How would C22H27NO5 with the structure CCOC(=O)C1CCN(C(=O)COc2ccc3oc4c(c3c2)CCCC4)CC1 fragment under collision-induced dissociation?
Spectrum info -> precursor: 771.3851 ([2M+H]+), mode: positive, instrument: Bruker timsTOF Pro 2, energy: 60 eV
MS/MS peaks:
112.076:7 156.102:19 158.118:24 170.119:20 187.077:4 188.085:8 198.114:6 201.092:42 229.087:5 312.162:6 340.155:6 386.197:100
